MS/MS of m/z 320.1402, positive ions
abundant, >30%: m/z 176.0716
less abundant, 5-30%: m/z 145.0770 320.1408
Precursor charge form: [M+H]+. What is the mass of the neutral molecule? 319.1321. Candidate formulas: C19H17N3O2 (+2.7 ppm), C10H23ClFN3O5 (+5.9 ppm), C13H22ClN3O4 (+9.5 ppm); 42 CHNOPSFCl formulas within 10 ppm. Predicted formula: C19H17N3O2. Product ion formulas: 176.0716 C10H10NO2+, 145.0770 C9H9N2+. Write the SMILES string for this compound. CC(Nc1ccc2ccccc2n1)c1ccc2c(c1)NC(=O)CO2. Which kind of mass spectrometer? Bruker timsTOF Pro 2. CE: 20 eV. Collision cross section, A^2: 176.9.
